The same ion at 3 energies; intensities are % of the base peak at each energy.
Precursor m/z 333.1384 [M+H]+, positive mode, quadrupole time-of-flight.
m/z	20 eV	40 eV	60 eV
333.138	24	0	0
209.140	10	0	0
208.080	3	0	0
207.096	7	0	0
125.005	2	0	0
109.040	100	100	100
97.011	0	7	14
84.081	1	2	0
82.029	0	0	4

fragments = 109.040 C5H5N2O+, 97.011 C5H5S+
formula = C16H20N4O2S
smiles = C1(NC(=O)c2cnn(C)c2)CCN(C(=O)Cc2cccs2)CC1
